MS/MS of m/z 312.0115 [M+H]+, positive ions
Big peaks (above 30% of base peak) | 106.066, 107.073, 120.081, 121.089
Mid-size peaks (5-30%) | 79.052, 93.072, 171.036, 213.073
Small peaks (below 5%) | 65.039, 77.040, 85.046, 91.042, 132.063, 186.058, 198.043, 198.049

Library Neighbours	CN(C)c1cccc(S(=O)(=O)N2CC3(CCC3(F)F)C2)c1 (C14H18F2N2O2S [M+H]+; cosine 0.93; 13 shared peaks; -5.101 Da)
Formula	C10H14ClNO4S2
Fragments	65.039 C5H5+
Smiles	COC(=O)C(NS(=O)(=O)c1ccc(Cl)s1)C(C)C
Instrument	Bruker timsTOF Pro 2
Collision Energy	40 eV
Ccs	171.9
